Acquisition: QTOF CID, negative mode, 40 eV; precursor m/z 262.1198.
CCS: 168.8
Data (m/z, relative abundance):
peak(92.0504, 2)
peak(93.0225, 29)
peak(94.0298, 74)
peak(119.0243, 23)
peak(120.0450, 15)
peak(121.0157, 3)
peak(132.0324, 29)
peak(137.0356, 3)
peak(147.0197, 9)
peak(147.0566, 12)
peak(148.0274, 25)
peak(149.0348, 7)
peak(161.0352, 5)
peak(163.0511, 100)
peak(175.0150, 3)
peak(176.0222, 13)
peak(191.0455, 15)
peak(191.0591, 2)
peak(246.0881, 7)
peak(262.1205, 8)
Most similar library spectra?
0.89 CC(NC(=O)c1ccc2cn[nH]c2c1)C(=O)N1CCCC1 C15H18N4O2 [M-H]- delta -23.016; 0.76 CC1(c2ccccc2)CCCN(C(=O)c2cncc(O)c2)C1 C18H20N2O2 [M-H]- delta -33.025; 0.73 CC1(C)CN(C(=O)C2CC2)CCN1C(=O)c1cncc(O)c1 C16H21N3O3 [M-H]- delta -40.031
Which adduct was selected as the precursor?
[M-H]-
Determine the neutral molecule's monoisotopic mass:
263.1270
Possible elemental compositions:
C13H17N3O3 (+0.3 ppm), C12H22ClNO3 (-6.6 ppm), C11H16F3N3O (+9.6 ppm); 11 CHNOPSFCl formulas within 10 ppm
State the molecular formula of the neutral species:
C13H17N3O3
Proposed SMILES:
CC(NC(=O)c1cncc(O)c1)C(=O)N1CCCC1
